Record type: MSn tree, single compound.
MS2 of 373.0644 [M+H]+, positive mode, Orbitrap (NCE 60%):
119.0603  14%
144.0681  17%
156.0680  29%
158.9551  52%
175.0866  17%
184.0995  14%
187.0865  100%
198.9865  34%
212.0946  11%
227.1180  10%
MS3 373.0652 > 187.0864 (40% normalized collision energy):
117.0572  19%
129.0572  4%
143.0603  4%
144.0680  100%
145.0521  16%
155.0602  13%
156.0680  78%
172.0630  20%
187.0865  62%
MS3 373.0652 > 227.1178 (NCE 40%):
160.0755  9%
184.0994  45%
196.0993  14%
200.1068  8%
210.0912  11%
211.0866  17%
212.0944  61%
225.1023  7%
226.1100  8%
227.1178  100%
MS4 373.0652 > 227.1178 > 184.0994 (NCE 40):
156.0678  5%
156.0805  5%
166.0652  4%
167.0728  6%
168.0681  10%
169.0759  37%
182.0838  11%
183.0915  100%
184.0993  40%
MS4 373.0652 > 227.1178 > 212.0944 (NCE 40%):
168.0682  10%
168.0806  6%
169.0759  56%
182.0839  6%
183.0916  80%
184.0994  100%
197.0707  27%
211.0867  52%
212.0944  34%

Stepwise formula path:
C17H18BrN4O+ -(C6H7BrN2)-> C11H11N2O+
C17H18BrN4O+ -(C3H3BrN2)-> C14H15N2O+ -(C2H3O)-> C12H12N2+
C17H18BrN4O+ -(C3H3BrN2)-> C14H15N2O+ -(CH3)-> C13H12N2O+
MolecularFormula: C17H17BrN4O. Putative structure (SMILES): COc1ccc2nccc(N3CC(Cn4cc(Br)cn4)C3)c2c1. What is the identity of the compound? 4-{3-[(4-bromo-1H-pyrazol-1-yl)methyl]azetidin-1-yl}-6-methoxyquinoline.
